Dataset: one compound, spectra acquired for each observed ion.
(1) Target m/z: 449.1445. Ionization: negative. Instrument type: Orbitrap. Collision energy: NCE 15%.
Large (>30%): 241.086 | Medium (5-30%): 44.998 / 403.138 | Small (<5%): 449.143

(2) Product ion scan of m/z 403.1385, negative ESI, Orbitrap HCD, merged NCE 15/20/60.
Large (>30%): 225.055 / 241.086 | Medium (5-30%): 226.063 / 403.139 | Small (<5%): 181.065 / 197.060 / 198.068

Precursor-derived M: 404.1463 from 449.1445 as [M+HCOO]-, 404.1458 from 403.1385 as [M-H]-.
Q: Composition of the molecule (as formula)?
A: C21H24O8
Q: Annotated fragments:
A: from the [M-H]- precursor, 241.086 C15H13O3-, 226.063 C14H10O3-, 225.055 C14H9O3-
Q: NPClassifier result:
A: Shikimates and Phenylpropanoids; Stilbenoids; Monomeric stilbenes
Q: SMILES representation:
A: COc1cc(O)cc(C=Cc2ccc(OC3OC(CO)C(O)C(O)C3O)cc2)c1
Q: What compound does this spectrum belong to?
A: Pinostilbenoside
